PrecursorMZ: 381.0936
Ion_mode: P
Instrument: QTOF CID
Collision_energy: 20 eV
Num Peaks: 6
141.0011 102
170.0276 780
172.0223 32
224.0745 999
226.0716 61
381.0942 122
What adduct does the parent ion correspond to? [M+H]+. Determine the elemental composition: C17H20N2O4S2. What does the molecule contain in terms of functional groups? sulfonamide, benzene ring, piperidine. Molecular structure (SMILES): O=S(=O)(NC1CCN(S(=O)(=O)c2ccccc2)CC1)c1ccccc1.
